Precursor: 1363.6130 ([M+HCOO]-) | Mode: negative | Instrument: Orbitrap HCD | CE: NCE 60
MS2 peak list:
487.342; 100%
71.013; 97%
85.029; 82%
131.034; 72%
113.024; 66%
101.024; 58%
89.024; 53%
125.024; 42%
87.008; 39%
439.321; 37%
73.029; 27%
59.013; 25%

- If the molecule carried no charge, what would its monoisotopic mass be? 1318.6194
- Which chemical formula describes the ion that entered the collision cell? C64H99O31-
- The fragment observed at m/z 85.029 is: C4H5O2-
- Molecular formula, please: C63H98O29
- DBE: 15
- Name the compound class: Lipids and lipid-like molecules / Prenol lipids
- Structural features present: carboxylic acid; ester; alcohol; glycoside
- Give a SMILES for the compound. CC1OC(OC2C(OC(=O)C34C=CC5(C)C(=CCC6C7(C)CC(O)C(OC8OC(CO)C(O)C(O)C8OC8OCC(OC(=O)CC(C)(O)CC(=O)O)C(O)C8O)C(C)(C)C7CCC65C)C3CC(C)(C)CC4)OCC(O)C2OC2OCC(O)C(O)C2O)C(O)C(O)C1O
- Compound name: Tubeimoside 1
